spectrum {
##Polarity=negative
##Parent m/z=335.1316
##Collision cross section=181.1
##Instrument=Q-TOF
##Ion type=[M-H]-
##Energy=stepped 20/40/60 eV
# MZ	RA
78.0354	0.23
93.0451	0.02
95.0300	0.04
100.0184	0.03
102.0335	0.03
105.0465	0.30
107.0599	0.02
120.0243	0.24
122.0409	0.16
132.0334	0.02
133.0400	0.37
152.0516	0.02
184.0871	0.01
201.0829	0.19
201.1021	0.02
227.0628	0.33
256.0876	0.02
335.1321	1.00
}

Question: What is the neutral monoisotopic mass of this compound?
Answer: 336.1386
Question: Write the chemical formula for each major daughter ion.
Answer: 227.0628 C13H8FN2O-; 133.0400 C7H5N2O-; 120.0243 C7H3FN-
Question: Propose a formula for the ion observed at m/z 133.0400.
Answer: C7H5N2O-
Question: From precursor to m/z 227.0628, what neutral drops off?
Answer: C6H8N2
Question: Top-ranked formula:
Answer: C19H17FN4O
Question: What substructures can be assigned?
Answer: urea, benzene ring, pyridine, aryl fluoride
Question: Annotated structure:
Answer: O=C(NCc1cccnc1)NC(c1ccncc1)c1ccc(F)cc1
